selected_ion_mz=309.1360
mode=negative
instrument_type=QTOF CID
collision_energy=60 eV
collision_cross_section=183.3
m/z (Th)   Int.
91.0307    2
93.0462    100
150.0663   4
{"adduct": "[M-H]-", "candidate_formulas": "C17H18N4O2 (+1.0 ppm), C10H18N10S (-1.2 ppm), C13H24ClFN2O3 (-8.6 ppm), C13H14N10 (+9.6 ppm); 32 CHNOPSFCl formulas within 10 ppm", "formula": "C17H18N4O2", "smiles": "CNC(=O)c1cccc(NC(=O)NC2Cc3ccccc3C2)n1"}
